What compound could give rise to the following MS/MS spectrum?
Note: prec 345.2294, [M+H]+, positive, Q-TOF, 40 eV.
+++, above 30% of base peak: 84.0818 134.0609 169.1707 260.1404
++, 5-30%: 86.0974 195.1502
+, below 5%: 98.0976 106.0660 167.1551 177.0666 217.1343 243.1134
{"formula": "C19H28N4O2", "smiles": "C(C1CCCN1C(=O)NCc1cccc(C(N)=O)c1)N1CCCCC1", "name": "N-[(3-carbamoylphenyl)methyl]-2-[(piperidin-1-yl)methyl]pyrrolidine-1-carboxamide"}
